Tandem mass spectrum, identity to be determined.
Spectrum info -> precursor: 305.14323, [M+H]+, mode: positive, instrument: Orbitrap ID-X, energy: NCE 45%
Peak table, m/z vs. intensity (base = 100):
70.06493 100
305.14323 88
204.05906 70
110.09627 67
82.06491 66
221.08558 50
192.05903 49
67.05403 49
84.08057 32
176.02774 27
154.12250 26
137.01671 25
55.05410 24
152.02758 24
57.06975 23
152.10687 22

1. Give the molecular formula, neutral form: C15H20N4OS
2. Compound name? 1-(oxan-4-yl)-N-{[1,3]thiazolo[4,5-c]pyridin-2-yl}pyrrolidin-3-amine
3. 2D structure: c1cc2sc(NC3CCN(C4CCOCC4)C3)nc2cn1
